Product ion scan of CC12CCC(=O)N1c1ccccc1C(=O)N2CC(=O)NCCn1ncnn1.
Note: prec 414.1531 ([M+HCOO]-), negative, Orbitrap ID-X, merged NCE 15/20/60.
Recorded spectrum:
peak 42.0095 I=2; peak 44.9978 I=16; peak 69.0202 I=100; peak 368.1477 I=54
